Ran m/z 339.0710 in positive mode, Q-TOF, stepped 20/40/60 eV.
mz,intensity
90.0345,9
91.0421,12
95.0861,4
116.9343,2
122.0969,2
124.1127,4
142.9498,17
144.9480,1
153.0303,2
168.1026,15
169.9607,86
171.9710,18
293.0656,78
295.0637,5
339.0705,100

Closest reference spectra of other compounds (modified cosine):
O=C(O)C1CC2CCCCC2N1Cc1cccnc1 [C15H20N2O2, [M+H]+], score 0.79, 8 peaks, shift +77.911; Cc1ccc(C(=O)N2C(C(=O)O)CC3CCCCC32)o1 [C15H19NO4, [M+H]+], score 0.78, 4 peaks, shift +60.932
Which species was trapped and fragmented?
[M+H]+
Monoisotopic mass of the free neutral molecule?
338.0630
Give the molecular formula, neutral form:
C15H19BrN2O2
Which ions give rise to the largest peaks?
293.0656 C14H18BrN2+; 169.9607 C6H5BrN+; 168.1026 C9H14NO2+; 91.0421 C6H5N+; 90.0345 C6H4N+
Neutral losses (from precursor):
CH2O2 (formic acid (or H2O + CO)) to 293.0656
Structure, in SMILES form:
O=C(O)C1C2CCCCC2CN1Cc1cncc(Br)c1
Which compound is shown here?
rac-(1R,3aS,7aR)-2-[(5-bromopyridin-3-yl)methyl]-octahydro-1H-isoindole-1-carboxylic acid
